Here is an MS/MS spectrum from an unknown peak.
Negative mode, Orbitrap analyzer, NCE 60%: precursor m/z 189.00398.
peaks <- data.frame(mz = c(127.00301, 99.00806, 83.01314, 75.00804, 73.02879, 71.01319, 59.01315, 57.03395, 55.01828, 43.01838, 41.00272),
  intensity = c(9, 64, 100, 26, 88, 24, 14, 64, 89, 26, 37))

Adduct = [M-H]-
Formula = C6H6O7
Smiles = O=C1CC(O)(C(=O)O)C(C(=O)O)O1
Name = Garcinia lactone
Main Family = Clusiaceae
